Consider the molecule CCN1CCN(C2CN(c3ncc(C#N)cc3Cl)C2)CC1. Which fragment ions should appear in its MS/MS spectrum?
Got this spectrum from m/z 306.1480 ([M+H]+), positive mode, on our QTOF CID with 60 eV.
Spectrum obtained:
  136.991, 100 <C6H2ClN2+>
  109.980, 36 <C5HClN+>
  84.081, 31 <C5H10N+>
  156.057, 18
  101.014, 15 <C6HN2+>
  97.077, 15 <C5H9N2+>
  98.084, 13 <C5H10N2+>
  166.018, 11 <C7H5ClN3+>
  155.002, 9
  112.100, 8 <C6H12N2+>
  103.030, 7 <C6H3N2+>
  178.018, 6 <C8H5ClN3+>
  130.044, 6
  83.061, 5 <C4H7N2+>
  192.033, 5 <C9H7ClN3+>
  70.066, 5 <C4H8N+>
  129.046, 4
  139.007, 4 <C6H4ClN2+>
  111.093, 4 <C6H11N2+>
Collision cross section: 182.3
